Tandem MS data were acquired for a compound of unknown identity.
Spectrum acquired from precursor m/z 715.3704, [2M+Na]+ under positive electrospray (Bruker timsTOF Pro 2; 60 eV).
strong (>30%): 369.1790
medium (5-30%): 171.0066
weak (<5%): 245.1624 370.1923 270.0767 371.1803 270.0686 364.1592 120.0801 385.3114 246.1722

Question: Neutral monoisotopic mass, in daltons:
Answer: 346.1893
Question: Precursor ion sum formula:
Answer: C38H52N4NaO8+
Question: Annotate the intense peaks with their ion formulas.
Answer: 369.1790 C19H26N2NaO4+, 171.0066 C10H3O3+
Question: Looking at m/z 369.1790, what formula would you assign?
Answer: C19H26N2NaO4+
Question: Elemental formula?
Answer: C19H26N2O4
Question: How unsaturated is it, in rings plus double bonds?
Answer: 8
Question: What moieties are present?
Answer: carboxylic acid; amide; benzene ring
Question: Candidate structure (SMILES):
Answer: CC(C)N(CC(=O)N1CCCCCC1)C(=O)c1ccc(C(=O)O)cc1
